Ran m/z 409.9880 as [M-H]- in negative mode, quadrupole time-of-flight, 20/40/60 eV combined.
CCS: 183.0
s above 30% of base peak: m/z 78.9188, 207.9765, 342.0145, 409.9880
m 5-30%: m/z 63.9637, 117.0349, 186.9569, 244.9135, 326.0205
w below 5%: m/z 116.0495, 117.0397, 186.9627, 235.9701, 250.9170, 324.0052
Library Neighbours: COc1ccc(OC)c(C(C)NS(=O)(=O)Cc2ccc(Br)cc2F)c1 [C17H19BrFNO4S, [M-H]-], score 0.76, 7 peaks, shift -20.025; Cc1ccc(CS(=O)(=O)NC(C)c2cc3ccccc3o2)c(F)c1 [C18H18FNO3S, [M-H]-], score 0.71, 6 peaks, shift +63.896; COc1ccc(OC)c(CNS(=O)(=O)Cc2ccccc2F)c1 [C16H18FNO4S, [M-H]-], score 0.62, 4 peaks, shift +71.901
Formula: C17H15BrFNO3S
Fragments: 186.9569 C7H5BrF-; 117.0349 C8H5O-; 78.9188 Br-
Diagnostic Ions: 78.9188 = bromide
Groups: sulfonamide; benzene ring; furan; aryl fluoride; aryl bromide
Name: N-[1-(1-benzofuran-2-yl)ethyl]-1-(4-bromo-2-fluorophenyl)methanesulfonamide
Smiles: CC(NS(=O)(=O)Cc1ccc(Br)cc1F)c1cc2ccccc2o1
